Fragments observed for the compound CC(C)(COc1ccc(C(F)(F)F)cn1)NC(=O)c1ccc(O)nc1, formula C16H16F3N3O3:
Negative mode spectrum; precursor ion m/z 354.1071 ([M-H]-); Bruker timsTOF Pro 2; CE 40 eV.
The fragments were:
74.0027 | 2 <C5N->; 94.9934 | 5; 120.0460 | 17; 133.0396 | 3 <C7H5N2O->; 142.0118 | 11; 146.0478 | 2 <C8H6N2O->; 161.0727 | 17; 162.0172 | 100 <C6H3F3NO->; 191.0832 | 43
